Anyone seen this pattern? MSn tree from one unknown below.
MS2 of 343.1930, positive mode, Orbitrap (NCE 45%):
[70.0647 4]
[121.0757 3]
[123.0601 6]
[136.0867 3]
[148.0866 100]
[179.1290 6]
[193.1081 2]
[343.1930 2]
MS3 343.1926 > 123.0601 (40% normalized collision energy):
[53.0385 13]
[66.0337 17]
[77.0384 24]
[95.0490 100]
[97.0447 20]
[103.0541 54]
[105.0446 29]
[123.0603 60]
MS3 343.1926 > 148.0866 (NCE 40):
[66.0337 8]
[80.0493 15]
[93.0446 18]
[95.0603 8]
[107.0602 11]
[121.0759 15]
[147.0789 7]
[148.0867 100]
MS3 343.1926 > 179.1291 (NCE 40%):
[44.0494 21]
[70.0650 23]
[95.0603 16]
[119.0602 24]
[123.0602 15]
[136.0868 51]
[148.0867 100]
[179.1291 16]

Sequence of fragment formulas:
C19H24FN4O+ -(C11H16N4O)-> C8H8F+
C19H24FN4O+ -(C11H14FNO)-> C8H10N3+
C19H24FN4O+ -(C10H9FO)-> C9H15N4+
What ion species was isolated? [M+H]+. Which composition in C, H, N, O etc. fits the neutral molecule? C19H23FN4O. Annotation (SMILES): Cc1ccc(N2CC(N(C)C(=O)CCc3ccc(F)c(C)c3)C2)nn1.
